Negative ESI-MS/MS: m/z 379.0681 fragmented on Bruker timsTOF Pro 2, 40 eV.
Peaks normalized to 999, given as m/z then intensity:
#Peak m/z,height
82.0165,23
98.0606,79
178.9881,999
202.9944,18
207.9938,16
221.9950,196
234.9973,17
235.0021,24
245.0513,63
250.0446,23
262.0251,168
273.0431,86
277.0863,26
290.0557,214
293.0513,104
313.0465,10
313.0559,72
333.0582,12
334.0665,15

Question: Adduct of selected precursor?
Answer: [M+HCOO]-
Question: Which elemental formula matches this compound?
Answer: C14H14ClF3N2O2
Question: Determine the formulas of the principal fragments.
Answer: 313.0559 C14H12ClF2N2O2-, 290.0557 C13H12ClF3NO-, 273.0431 C14H10ClN2O2-, 262.0251 C11H8ClF3NO-, 221.9950 C8H4ClF3NO-, 178.9881 C7H3ClF3-, 98.0606 C5H8NO-
Question: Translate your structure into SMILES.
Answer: CC1CN(C(=O)c2ccc(Cl)c(C(F)(F)F)c2)CC1C(N)=O
